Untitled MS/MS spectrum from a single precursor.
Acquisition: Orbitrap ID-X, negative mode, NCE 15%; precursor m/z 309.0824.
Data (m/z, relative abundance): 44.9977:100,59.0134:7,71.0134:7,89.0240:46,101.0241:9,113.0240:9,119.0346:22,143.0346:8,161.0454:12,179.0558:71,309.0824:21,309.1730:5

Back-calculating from [M+HCOO]-, 309.0824 - 44.9982 yields a neutral mass of 264.0842 Da.
There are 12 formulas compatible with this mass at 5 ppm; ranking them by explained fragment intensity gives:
C10H16O8 -1.2 ppm, 100%
C9H11F3N4O2 +3.0 ppm, 100%
C11H20O3S2 -4.5 ppm, 100%
Coverage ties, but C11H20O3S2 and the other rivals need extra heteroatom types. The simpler C10H16O8 is right (-1.2 ppm; RDBE 3).
Here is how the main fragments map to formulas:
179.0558 C6H11O6-, loss of C5H6O4
161.0454 C6H9O5-, loss of C5H8O5
119.0346 C4H7O4-, loss of C7H10O6
89.0240 C3H5O3-, loss of C8H12O7
44.9977 CHO2-, loss of C10H16O8
The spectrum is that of Kinsenoside, C10H16O8, SMILES C1(OC2COC(=O)C2)OC(CO)C(O)C(O)C1O.
